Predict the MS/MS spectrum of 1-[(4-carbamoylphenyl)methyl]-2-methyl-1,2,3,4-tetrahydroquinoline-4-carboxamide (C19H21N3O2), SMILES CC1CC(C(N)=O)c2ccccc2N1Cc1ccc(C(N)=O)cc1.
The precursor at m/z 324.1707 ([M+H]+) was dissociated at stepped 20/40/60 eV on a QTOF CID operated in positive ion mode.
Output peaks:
324.1716 <8>, 307.1444 <38>, 279.1501 <100>, 262.1231 <3>, 235.1359 <10>, 234.1288 <2>, 219.1049 <3>, 190.1106 <10>, 158.0972 <6>, 146.0972 <42>, 144.0815 <36>, 134.0607 <21>, 130.0659 <20>, 118.0663 <3>, 117.0582 <3>, 106.0660 <43>, 77.0396 <3>
Collision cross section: 178.0
